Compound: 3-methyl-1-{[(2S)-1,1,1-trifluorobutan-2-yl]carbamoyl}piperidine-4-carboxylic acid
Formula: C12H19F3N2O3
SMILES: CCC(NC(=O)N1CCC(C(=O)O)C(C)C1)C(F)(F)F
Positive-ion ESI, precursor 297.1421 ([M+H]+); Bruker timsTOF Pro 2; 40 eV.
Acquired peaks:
High (above 30% of base peak):
98.097 [C6H12N+]	126.092 [C7H12NO+]
Mid (5-30%):
69.071 [C5H9+]	81.071 [C6H9+]	91.036 [C4H5F2+]	93.058	108.082	144.103 [C7H14NO2+]
CCS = 160.9
